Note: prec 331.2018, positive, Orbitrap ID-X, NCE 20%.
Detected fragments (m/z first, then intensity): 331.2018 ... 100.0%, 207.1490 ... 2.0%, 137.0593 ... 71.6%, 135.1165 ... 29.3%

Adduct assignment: [M+H]+
State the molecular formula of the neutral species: C19H26N2O3
What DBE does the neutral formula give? 8
Assigned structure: COc1ccc(CNC(=O)NC23CC4CC(CC(C4)C2)C3)cc1O
